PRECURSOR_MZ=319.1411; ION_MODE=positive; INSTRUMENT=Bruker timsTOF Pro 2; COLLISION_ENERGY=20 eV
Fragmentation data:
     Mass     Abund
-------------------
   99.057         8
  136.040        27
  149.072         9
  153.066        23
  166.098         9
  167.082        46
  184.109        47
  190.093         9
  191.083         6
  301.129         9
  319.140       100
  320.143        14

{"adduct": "[M+H]+", "formula": "C15H18N4O4", "groups": "amide; phenol; pyridine; pyrazole", "smiles": "Cc1cnc(C(=O)NC2COCC2Oc2cnn(C)c2)c(O)c1"}
